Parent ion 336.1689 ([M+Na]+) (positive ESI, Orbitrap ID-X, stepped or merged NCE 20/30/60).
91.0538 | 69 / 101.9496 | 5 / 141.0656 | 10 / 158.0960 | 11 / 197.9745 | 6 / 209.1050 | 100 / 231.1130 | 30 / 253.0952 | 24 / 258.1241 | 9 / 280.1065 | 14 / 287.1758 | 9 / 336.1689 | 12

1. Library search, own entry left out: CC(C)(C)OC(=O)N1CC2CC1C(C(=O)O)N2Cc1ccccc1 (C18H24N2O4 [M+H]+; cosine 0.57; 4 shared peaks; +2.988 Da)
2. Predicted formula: C18H23N3O2
3. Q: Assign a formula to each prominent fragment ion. 280.1065 C14H15N3NaO2+; 253.0952 C13H14N2NaO2+; 231.1130 C13H15N2O2+; 209.1050 C12H14N2Na+; 91.0538 C7H7+
4. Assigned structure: CC(C)(C)OC(=O)N1CC2CC1C(C#N)N2Cc1ccccc1
